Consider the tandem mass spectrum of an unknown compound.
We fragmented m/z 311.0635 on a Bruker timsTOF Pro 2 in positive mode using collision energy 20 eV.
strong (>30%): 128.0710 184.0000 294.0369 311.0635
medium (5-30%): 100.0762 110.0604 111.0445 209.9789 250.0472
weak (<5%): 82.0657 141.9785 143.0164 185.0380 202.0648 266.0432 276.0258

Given [M+H]+, one obtains M = 311.0635 - 1.0073 = 310.0562 Da.
Elemental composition C12H14N4O2S2 (+1.3 ppm, RDBE 8), picked from 79 formulas within 10 ppm.
Assign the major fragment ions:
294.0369 C12H12N3O2S2+, loss of ammonia (H3N)
184.0000 C6H6N3S2+, loss of C6H9NO2
128.0710 C6H10NO2+, loss of C6H5N3S2
111.0445 C6H7O2+, loss of C6H8N4S2
100.0762 C5H10NO+, loss of C7H5N3OS2
Observed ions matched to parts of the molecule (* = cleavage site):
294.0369 *C(=O)CCCCC(=O)Nc1nc(-c2cccs2)ns1
184.0000 *Nc1nc(-c2cccs2)ns1
128.0710 *C(=O)CCCCC(N)=O
111.0445 *C(=O)CCCCC(*)=O
Note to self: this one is NC(=O)CCCCC(=O)Nc1nc(-c2cccs2)ns1, C12H14N4O2S2.
